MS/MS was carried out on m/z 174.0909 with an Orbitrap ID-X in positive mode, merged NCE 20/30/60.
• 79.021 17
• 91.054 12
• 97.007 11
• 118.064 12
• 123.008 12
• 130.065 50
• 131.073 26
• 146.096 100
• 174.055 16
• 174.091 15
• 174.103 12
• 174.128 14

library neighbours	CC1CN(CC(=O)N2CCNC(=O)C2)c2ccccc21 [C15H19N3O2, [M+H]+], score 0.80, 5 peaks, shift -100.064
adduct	[M+H-H2O]+
formula	C11H13NO2
fragments	146.096 C10H12N+, 131.073 C9H9N+, 130.065 C9H8N+, 118.064 C8H8N+, 91.054 C7H7+
neutral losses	CO (carbon monoxide) to 146.096
diagnostic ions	91.054 = benzyl/tropylium
groups	carboxylic acid; aniline nitrogen; benzene ring
smiles	CN1CC(C(=O)O)Cc2ccccc21
